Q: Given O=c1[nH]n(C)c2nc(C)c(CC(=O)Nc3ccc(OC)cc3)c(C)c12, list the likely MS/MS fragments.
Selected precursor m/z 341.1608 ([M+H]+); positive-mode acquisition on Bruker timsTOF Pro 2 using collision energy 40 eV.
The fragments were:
ProductMz	height
175.075	10
176.082	16
177.089	7
190.098	100
191.105	33
203.070	5
218.093	26
341.161	14
